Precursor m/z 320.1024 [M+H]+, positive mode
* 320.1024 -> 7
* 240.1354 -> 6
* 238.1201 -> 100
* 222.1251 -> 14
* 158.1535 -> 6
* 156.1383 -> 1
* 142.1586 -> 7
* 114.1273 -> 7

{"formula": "C9H23NO7P2", "neutral_losses": "H3O4P (phosphoric acid) to 222.1251", "class": "Organic acids and derivatives > Organic phosphonic acids and derivatives > Bisphosphonates", "smiles": "CCCCCN(C)CCC(O)(P(=O)(O)O)P(=O)(O)O", "name": "Ibandronic Acid", "instrument": "Orbitrap ID-X", "collision_energy": "NCE 20%"}
